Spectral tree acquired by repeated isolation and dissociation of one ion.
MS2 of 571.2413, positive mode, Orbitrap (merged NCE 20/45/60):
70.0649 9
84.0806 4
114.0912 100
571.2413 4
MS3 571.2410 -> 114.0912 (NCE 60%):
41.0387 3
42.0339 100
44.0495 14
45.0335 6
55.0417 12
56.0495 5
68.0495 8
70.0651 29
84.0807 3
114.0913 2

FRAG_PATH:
C29H31N8O5+ -(C23H19N7O4)-> C6H12NO+
ADDUCT	[M+H]+
FORMULA	C29H30N8O5
SMILES	CCn1c(-c2nonc2N)nc2cnc(Oc3cccc(NC(=O)c4ccc(OCCN5CCOCC5)cc4)c3)cc21
